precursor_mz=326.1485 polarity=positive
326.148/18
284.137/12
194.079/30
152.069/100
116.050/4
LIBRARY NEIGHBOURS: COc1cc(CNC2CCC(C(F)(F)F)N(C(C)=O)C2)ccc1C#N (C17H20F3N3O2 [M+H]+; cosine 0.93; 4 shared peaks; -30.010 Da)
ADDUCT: [M+H]+
CANDIDATE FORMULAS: C11H16FN9O2 (+0.4 ppm), C16H18F3N3O (+3.2 ppm), C11H25ClN5O2P (-6.8 ppm), C15H26ClF2NS (-9.3 ppm), C17H24ClNO3 (-10.0 ppm); 38 CHNOPSFCl formulas within 10 ppm
FORMULA: C16H18F3N3O
FRAGMENTS: 284.137 C14H17F3N3+, 194.079 C8H11F3NO+, 152.069 C6H9F3N+
SMILES: CC(=O)N1CC(NCc2ccc(C#N)cc2)CCC1C(F)(F)F
INSTRUMENT: Bruker timsTOF Pro 2
COLLISION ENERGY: 20 eV
CCS: 179.6
